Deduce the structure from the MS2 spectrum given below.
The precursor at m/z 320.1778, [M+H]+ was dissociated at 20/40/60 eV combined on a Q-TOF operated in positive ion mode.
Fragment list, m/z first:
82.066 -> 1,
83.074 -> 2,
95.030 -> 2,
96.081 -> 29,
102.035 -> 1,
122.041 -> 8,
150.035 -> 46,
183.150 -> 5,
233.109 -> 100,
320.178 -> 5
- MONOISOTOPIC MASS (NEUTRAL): 319.1696
- Formula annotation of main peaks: 233.109 C13H14FN2O+; 183.150 C10H19N2O+; 150.035 C8H5FNO+; 122.041 C7H5FN+; 96.081 C6H10N+
- Interpret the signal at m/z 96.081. C6H10N+
- Neutral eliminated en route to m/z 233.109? C4H9NO
- MolecularFormula: C17H22FN3O2
- Double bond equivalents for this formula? 8
- So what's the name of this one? N-ethyl-2-{1-[(6-fluoro-1,3-benzoxazol-2-yl)methyl]piperidin-2-yl}acetamide
- In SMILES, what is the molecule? c12ccc(F)cc1oc(CN1CCCCC1CC(=O)NCC)n2
